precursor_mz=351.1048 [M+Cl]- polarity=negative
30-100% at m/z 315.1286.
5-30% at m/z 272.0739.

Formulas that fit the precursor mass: C14H22FN2O3P (+0.6 ppm), C8H24N6O3S2 (+0.8 ppm), C16H20N4OS (-1.2 ppm), C13H18F2N4O3 (+2.2 ppm); 22 CHNOPSFCl formulas within 5 ppm
From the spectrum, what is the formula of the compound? C16H20N4OS
Main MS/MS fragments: 315.1286 C16H19N4OS-, 272.0739 C13H12N4OS-
Tentative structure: COCCn1c(SC(C)C)nnc1-c1c[nH]c2ccccc12
Instrument: Orbitrap ID-X
Collision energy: 20% (normalized)
